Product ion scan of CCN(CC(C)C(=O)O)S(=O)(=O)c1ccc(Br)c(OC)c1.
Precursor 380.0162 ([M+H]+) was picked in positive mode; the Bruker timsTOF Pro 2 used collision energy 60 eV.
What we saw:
over 30%: 78.0468 [C6H6+]	154.9507 [C6H4Br+]	169.9366 [C6H3BrO+]. 5 to 30%: 77.0393 [C6H5+]	158.9627	184.9578	184.9624	186.9577. up to 5%: 76.0313 [C6H4+]	214.9623.
CCS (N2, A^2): 172.2
